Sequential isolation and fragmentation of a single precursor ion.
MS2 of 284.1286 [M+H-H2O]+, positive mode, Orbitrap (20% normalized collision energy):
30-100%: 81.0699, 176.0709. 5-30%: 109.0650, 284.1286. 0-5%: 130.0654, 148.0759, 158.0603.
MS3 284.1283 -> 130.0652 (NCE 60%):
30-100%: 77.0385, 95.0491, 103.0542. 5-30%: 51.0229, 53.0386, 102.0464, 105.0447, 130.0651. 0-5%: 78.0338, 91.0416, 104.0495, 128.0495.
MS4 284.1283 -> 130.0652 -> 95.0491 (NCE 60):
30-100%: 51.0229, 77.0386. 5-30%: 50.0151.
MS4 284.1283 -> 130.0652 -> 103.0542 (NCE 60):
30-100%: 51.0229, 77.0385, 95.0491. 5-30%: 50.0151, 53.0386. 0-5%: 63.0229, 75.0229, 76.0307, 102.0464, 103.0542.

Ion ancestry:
C17H18NO3+ -(C8H10O3)-> C9H8N+ -(CHN)-> C8H7+
Which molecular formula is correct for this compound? C17H19NO4
Putative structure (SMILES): O=C(NCC(O)c1ccc(-c2ccco2)o1)C1CC=CCC1
